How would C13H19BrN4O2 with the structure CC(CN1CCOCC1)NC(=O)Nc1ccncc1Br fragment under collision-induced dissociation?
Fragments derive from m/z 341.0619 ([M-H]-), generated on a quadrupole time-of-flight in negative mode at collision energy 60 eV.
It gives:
# Peak m/z, Int. %
78.919, 67
91.030, 100
170.956, 42
Ion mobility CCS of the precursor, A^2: 173.3
